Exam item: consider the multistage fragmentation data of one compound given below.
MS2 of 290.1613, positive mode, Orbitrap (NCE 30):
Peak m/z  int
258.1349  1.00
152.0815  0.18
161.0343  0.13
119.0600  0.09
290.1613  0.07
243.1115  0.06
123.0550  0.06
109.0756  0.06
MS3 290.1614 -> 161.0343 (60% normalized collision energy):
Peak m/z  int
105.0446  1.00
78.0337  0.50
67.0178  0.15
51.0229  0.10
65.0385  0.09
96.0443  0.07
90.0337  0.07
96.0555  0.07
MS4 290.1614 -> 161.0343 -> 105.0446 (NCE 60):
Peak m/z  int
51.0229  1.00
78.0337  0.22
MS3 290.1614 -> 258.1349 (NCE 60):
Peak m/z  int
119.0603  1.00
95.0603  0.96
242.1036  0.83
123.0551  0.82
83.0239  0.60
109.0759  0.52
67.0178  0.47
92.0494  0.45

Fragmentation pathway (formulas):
C14H20N5O2+ -(CH4O)-> C13H16N5O+
ADDUCT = [M+H]+
FORMULA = C14H19N5O2
SMILES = c1cnn(C)c1C1(OC)CN(c2nc(C)cc(OC)n2)C1
